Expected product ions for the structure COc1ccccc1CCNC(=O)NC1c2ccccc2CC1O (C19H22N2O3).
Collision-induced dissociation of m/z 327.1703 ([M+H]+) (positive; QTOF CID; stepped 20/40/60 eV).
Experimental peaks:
**above 30% of base peak** 135.081 [C9H11O+]; 133.065 [C9H9O+]; 105.070 [C8H9+]
**5-30%** 195.113 [C10H15N2O2+]; 178.086 [C10H12NO2+]; 152.107 [C9H14NO+]; 150.092 [C9H12NO+]; 115.055 [C9H7+]; 103.055 [C8H7+]; 91.055 [C7H7+]; 79.054 [C6H7+]; 77.039 [C6H5+]
**below 5%** 327.171 [C19H23N2O3+]; 120.058 [C8H8O+]
Ion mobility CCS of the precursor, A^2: 172.2
